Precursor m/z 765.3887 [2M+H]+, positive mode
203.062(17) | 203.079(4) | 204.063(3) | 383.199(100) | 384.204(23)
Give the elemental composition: C20H23FN6O. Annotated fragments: 383.199 C20H24FN6O+. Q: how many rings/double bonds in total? 12. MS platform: Bruker timsTOF Pro 2. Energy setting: 20/40/60 eV combined. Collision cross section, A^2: 278.2.
